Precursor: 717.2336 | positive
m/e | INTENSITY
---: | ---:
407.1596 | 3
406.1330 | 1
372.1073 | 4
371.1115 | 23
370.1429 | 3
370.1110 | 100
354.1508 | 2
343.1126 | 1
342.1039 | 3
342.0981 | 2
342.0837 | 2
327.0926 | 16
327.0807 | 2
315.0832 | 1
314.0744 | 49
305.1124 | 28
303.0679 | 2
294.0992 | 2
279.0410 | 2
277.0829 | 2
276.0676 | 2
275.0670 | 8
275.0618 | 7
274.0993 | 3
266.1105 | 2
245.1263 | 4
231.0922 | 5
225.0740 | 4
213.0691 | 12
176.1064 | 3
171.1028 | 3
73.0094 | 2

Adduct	[2M+Na]+
Neutral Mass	347.1216
Formula	C16H18FN5OS
Smiles	CSC1(C(=O)Nc2cc(-n3nnnc3C3CC3)ccc2F)CCC1
Instrument	Bruker timsTOF Pro 2
Collision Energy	60 eV
Ccs	259.9
